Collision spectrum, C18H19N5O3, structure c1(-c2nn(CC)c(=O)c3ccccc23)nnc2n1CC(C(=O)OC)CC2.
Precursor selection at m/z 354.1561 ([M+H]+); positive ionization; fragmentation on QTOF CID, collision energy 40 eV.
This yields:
  130.0290 <2>
  172.0512 <2>
  198.0672 <4>
  237.0904 <3>
  238.0977 <11>
  240.0884 <3>
  251.0933 <3>
  265.0845 <3>
  266.1044 <41>
  268.1200 <2>
  294.1192 <40>
  295.1021 <2>
  295.1386 <4>
  297.1115 <3>
  311.1154 <2>
  322.1308 <14>
  326.1255 <55>
  354.1563 <100>
CCS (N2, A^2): 184.3
